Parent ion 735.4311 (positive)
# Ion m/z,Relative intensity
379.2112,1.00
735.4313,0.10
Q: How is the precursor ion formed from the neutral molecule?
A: [2M+Na]+
Q: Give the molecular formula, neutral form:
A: C20H28N4O2
Q: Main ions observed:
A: 379.2112 C20H28N4NaO2+
Q: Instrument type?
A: Bruker timsTOF Pro 2
Q: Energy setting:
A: 20 eV
Q: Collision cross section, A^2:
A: 271.9
